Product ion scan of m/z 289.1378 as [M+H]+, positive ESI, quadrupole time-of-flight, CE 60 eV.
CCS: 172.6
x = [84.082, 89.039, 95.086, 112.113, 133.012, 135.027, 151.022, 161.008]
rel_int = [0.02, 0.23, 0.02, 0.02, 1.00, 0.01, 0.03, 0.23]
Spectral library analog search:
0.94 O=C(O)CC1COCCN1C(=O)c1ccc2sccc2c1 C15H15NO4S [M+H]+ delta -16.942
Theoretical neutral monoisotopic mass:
288.1296
Neutral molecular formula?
C16H20N2OS
Composition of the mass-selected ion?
C16H21N2OS+
SMILES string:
C1CCC(C(C)N)N(C(=O)c2ccc3sccc3c2)C1
State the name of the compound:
1-[1-(1-benzothiophene-5-carbonyl)piperidin-2-yl]ethan-1-amine
